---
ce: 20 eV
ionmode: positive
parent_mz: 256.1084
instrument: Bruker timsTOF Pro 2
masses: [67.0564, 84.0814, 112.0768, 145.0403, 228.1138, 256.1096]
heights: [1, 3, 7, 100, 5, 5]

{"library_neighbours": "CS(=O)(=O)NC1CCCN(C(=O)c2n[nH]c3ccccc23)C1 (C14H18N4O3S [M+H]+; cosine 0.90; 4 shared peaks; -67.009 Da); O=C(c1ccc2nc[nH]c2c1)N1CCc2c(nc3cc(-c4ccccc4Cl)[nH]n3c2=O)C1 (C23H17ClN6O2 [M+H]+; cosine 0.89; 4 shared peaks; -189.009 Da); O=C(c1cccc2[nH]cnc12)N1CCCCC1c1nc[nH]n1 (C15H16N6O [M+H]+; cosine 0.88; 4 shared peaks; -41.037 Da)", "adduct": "[M+H-NH3]+", "neutral_mass": "272.1273", "formula": "C14H16N4O2", "groups": "amide, benzene ring, piperidine, pyrazole", "smiles": "NC(=O)C1CCCN(C(=O)c2n[nH]c3ccccc23)C1"}
